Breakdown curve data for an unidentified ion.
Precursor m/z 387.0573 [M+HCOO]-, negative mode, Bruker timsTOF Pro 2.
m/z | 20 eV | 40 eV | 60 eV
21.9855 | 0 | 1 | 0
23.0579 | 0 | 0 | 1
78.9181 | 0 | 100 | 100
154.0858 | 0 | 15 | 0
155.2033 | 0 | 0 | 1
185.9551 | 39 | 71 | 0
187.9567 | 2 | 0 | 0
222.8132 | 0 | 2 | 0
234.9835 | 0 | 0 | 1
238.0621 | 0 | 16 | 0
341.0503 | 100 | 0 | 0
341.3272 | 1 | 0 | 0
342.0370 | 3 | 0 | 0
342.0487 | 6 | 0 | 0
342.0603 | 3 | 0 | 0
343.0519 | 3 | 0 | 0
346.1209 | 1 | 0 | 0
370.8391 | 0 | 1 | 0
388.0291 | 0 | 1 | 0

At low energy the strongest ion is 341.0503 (C14H18BrN2O3-), but at high energy 78.9181 (Br-) outgrows it.
Q: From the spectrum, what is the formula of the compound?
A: C14H19BrN2O3
Q: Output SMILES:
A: Cn1cc(Br)c(C(=O)NC2CCC(CO)CC2)cc1=O
